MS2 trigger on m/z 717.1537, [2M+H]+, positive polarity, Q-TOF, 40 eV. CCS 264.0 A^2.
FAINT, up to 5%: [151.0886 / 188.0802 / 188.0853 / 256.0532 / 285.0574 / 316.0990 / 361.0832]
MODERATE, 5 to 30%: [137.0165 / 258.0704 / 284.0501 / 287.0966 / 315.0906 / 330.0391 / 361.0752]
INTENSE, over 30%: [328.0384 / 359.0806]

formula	C16H14N4O4S
fragments	359.0806 C16H15N4O4S+, 328.0384 C15H10N3O4S+, 258.0704 C13H12N3OS+, 137.0165 C6H5N2S+
groups	amide, benzene ring, thiophene
smiles	CNC(=O)c1ccc(NC(=O)Cn2c(-c3cccs3)noc2=O)cc1
name	N-methyl-4-{2-[5-oxo-3-(thiophen-2-yl)-4,5-dihydro-1,2,4-oxadiazol-4-yl]acetamido}benzamide
